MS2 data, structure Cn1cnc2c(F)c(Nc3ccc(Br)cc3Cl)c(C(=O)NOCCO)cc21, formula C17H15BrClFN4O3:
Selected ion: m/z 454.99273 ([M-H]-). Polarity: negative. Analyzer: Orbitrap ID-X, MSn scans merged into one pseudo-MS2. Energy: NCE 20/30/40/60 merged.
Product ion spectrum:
<peak_mz>454.99076 392.95457 377.93141 334.92565 208.05190 189.02095 164.06246 161.02663 161.01488 149.03903 133.02023 78.91829 59.01324 41.99800</peak_mz>
<y>0.78 1.00 0.28 0.03 0.08 0.06 0.09 0.03 0.14 0.26 0.15 0.87 0.05 0.10</y>
<label>"C17H14BrClFN4O3-" "C15H8BrClFN4O-" "" "" "" "" "C8H7FN3-" "" "" "" "" "Br-" "C2H3O2-" "CNO-"</label>
